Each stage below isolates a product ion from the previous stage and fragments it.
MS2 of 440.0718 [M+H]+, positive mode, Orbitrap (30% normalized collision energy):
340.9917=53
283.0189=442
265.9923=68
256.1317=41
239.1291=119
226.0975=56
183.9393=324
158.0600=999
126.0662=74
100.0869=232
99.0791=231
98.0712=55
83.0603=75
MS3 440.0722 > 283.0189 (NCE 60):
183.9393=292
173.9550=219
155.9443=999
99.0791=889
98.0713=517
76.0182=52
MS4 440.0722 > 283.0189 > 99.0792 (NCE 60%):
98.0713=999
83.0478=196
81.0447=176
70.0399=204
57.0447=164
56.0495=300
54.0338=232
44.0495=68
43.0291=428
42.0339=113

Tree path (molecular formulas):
C20H19BrN5O2+ -(C10H7NO)-> C10H12BrN4O+ -(C6H3BrNO)-> C4H9N3+
Proposed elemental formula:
C20H18BrN5O2
SMILES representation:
Cc1ccc2[nH]c(-c3nc(CCN(C)C(=O)c4cncc(Br)c4)no3)cc2c1
Give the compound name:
5-BROMO-N-METHYL-N-{2-[5-(5-METHYL-1H-INDOL-2-YL)-1,2,4-OXADIAZOL-3-YL]ETHYL}PYRIDINE-3-CARBOXAMIDE
